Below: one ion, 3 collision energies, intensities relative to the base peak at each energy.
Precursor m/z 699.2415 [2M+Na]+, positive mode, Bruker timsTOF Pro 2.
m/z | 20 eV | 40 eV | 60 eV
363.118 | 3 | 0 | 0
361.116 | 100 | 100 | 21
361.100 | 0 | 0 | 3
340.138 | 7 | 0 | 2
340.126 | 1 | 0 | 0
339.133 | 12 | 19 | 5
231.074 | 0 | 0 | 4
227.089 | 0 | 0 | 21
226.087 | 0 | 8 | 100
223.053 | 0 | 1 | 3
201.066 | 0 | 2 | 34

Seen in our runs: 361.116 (C19H18N2NaO4+) tops the low-energy scan, 226.087 (C14H12NO2+) tops the high-energy scan.
Which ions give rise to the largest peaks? 361.116 C19H18N2NaO4+; 226.087 C14H12NO2+; 201.066 C11H9N2O2+
Elemental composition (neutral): C19H18N2O4
Candidate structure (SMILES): COCc1cc(C(=O)N(C)c2ccccc2Oc2ccccc2)no1
